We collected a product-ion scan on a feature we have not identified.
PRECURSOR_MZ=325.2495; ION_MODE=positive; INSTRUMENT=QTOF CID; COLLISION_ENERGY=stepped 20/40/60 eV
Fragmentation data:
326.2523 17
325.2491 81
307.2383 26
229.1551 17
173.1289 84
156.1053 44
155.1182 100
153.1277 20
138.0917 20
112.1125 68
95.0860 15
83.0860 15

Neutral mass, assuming [M+H]+: 325.2495 - 1.0073 = 324.2422 Da.
The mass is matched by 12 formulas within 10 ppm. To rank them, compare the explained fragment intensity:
C18H32N2O3 +2.9 ppm, 86%
C12H33N6O2P +6.1 ppm, 49%
C11H29FN8O2 +7.6 ppm, 45%
C16H34F2N2S +3.5 ppm, 23%
C16H29FN6 -4.8 ppm, 23%
Best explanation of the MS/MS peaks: C18H32N2O3 (+2.9 ppm, RDBE 4).
What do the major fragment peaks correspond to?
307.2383 C18H31N2O2+, loss of water (H2O)
173.1289 C8H17N2O2+, loss of C10H16O
155.1182 C8H15N2O+, loss of C10H18O2
138.0917 C8H12NO+, loss of C10H21NO2
112.1125 C7H14N+, loss of C11H19NO3
We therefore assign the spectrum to CC1(O)CCCN(C(=O)NC2CCOC3(CCCCC3)C2)CC1, a compound of formula C18H32N2O3.
